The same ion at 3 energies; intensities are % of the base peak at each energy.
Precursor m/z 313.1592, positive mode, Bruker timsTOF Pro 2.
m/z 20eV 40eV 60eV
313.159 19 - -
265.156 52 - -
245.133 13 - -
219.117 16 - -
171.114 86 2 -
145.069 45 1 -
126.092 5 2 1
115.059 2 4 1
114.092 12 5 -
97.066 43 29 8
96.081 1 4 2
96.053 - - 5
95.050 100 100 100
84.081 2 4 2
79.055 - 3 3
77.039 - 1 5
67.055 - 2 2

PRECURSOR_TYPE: [M+H]+
Exercise: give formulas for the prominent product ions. 265.156 C14H21N2O3+; 245.133 C11H21N2O2S+; 219.117 C9H19N2O2S+; 171.114 C8H15N2O2+; 145.069 C7H13OS+; 114.092 C6H12NO+; 97.066 C6H9O+; 95.050 C6H7O+
Molecular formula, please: C15H24N2O3S
Best-matching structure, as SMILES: CSC1(CNC(=O)N(C)C(C)c2ccco2)CCOCC1
